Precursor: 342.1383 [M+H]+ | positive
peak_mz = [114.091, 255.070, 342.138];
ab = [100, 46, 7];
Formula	C17H19N5OS
Fragments	255.070 C13H11N4S+; 114.091 C6H12NO+
Neutral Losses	C4H9NO (morpholine) to 255.070
Smiles	c1c(-c2ccccc2)nc2ncnn2c1SCCN1CCOCC1
Instrument	Orbitrap ID-X
Collision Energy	NCE 30
